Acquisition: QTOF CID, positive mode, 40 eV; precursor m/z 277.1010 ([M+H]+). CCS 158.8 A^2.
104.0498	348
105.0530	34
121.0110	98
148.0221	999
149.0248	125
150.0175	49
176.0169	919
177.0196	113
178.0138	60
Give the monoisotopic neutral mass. 276.0932
Assigned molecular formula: C14H16N2O2S
Give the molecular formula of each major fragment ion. 176.0169 C9H6NOS+; 148.0221 C8H6NS+
What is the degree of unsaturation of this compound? 8
Elucidated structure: O=C(NCC1CCCO1)c1sccc1-n1cccc1
